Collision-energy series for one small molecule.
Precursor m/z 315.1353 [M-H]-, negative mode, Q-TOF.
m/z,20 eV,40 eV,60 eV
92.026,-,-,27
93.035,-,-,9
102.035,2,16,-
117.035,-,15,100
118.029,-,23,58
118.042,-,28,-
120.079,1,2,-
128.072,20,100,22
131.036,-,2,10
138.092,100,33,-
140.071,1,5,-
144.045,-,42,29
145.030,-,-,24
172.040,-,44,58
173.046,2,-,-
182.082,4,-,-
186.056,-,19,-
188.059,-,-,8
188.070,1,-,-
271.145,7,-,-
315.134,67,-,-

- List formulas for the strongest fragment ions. 186.056 C11H8NO2-, 172.040 C10H6NO2-, 145.030 C9H5O2-, 144.045 C9H6NO-, 128.072 C6H10NO2-, 118.029 C7H4NO-, 92.026 C6H4O-
- Assigned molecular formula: C17H20N2O4
- Structure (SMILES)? COc1ccc(-c2cc(CN3CCCC3(C)C(=O)O)on2)cc1
